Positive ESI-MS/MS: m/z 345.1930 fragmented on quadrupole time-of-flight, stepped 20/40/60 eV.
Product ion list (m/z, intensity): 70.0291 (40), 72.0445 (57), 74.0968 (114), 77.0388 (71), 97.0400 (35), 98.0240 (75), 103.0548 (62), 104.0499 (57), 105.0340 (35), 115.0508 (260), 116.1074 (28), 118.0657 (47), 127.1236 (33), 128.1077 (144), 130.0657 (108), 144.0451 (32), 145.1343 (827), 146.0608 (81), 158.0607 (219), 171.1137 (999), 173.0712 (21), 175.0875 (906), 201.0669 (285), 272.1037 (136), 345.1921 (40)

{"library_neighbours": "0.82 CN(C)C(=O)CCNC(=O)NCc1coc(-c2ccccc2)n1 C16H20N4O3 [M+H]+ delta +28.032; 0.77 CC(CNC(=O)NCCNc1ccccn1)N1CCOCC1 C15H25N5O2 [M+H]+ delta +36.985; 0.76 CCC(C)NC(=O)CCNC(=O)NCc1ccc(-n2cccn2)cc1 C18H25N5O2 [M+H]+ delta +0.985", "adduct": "[M+H]+", "formula": "C18H24N4O3", "precursor_ion": "C18H25N4O3+", "smiles": "CCC(C)NC(=O)CCNC(=O)NCc1cc(-c2ccccc2)no1"}
